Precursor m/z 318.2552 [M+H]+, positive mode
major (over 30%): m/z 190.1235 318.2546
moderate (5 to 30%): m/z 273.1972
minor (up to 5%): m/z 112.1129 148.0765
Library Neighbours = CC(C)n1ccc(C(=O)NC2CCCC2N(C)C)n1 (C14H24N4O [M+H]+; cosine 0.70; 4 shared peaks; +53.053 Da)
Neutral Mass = 317.2467
Formula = C19H31N3O
Fragments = 273.1972 C17H25N2O+; 190.1235 C12H16NO+
Smiles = CCN(c1ccc(C(=O)NC2(CN(C)C)CCC2)cc1)C(C)C
Name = N-{1-[(dimethylamino)methyl]cyclobutyl}-4-[ethyl(propan-2-yl)amino]benzamide
Instrument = Bruker timsTOF Pro 2
Collision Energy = 20 eV
